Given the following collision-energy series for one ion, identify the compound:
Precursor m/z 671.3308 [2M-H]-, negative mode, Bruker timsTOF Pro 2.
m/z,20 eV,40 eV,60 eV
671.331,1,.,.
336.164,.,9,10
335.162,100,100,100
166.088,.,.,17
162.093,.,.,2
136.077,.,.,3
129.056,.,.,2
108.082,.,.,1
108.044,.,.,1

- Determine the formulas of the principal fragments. 335.162 C17H23N2O5-; 166.088 C9H12NO2-
- Elemental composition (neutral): C17H24N2O5
- Which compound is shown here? rac-(3R,4R)-3-methyl-1-[4-(3-methyl-1,2-oxazol-5-yl)oxane-4-carbonyl]piperidine-4-carboxylic acid
- SMILES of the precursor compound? Cc1cc(C2(C(=O)N3CCC(C(=O)O)C(C)C3)CCOCC2)on1
